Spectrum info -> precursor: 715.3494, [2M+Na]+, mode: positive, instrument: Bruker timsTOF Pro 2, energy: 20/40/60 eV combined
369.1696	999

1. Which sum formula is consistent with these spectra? C21H22N4O
